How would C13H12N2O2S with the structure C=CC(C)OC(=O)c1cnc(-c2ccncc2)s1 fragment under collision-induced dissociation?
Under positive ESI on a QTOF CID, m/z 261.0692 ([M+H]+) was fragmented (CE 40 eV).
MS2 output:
105.046 201
124.022 64 C6H6NS+
135.056 59
151.033 237
163.033 988 C8H7N2S+
207.023 999 C9H7N2O2S+
Ion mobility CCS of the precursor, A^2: 165.0
